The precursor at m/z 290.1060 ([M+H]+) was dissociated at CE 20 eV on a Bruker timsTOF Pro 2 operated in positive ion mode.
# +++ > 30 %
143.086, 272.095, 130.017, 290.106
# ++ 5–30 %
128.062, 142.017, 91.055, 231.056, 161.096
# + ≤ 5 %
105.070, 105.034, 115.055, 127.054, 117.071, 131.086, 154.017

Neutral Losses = H2O (water) to 272.095
Formula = C15H16ClN3O
Smiles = OC1CC(CNc2ncc(Cl)cn2)(c2ccccc2)C1
